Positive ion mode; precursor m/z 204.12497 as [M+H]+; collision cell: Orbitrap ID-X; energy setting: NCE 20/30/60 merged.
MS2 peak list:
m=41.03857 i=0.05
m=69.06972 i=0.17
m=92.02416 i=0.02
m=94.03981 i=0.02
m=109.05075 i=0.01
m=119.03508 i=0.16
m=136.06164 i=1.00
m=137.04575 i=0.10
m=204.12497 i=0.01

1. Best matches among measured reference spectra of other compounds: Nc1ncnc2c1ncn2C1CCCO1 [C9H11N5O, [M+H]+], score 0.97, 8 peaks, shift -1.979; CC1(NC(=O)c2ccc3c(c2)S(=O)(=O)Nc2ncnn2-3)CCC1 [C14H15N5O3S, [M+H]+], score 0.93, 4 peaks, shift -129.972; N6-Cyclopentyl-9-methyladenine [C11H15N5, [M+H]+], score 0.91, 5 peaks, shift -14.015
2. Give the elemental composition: C10H13N5
3. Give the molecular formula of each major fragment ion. 136.06164 C5H6N5+, 119.03508 C5H3N4+, 69.06972 C5H9+
4. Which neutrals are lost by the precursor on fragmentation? C5H8 (isoprene (C5H8)) to 136.06164
5. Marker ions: 136.06164 = protonated adenine, 69.06972 = prenyl cation
6. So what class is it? Imidazopyrimidines / Purines and purine derivatives
7. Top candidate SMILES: CC(C)=CCn1cnc(N)c2ncnc1-2
8. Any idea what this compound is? Triacanthine
9. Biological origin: Sphaerophysa salsula, Gleditsia triacanthos, among others
